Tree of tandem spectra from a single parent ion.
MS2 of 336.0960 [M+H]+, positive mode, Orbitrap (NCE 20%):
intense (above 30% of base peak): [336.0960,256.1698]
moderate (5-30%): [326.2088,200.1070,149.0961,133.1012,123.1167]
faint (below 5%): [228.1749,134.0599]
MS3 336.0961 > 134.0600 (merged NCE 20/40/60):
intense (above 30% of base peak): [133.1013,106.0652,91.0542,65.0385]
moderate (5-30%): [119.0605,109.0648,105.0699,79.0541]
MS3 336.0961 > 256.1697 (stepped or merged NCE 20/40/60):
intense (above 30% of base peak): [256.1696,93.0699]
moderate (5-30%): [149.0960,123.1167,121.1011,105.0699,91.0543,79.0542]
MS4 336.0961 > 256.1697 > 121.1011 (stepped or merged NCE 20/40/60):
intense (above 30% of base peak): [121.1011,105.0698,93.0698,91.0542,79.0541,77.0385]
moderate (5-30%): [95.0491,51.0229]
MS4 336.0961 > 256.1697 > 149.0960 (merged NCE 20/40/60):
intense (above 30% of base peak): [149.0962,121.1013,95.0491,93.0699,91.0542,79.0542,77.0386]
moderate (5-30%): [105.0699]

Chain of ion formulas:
C17H23BrNO+ -(C9H15Br)-> C8H8NO+
C17H23BrNO+ -(BrH)-> C17H22NO+ -(C8H9NO)-> C9H13+
C17H23BrNO+ -(BrH)-> C17H22NO+ -(C7H9N)-> C10H13O+
Formula: C17H22BrNO
Smiles: C12(C(=O)Nc3cccc(C)c3)CCC(C)(C1Br)C2(C)C
